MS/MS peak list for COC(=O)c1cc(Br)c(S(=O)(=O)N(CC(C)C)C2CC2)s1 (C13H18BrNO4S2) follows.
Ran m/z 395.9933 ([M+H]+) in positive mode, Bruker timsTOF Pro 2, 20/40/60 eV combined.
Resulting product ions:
++, 5-30%: 68.980 / 70.066 / 81.070 / 84.082 / 178.916 / 190.916 / 206.911 / 266.879 | +++, 30-100%: 98.097 / 112.113 / 146.945 / 282.873 / 339.931
CCS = 192.3
